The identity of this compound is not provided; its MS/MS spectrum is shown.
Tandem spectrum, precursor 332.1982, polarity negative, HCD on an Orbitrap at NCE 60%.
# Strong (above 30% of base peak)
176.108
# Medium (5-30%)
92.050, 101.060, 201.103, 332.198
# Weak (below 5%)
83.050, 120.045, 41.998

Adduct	[M-H]-
Neutral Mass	333.2052
Precursor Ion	C18H26N3O3-
Fragments	201.103 C12H13N2O-; 176.108 C11H14NO-; 92.050 C6H6N-; 83.050 C5H7O-
Diagnostic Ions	41.998 = cyanate
Formula	C18H27N3O3
Rdbe	7
Groups	amide; tertiary amine; benzene ring; morpholine
Name	2-[(2,2-dimethylpropanoyl)amino]-N-[2-(4-morpholinyl)ethyl]benzamide
Smiles	CC(C)(C)C(=O)Nc1ccccc1C(=O)NCCN1CCOCC1
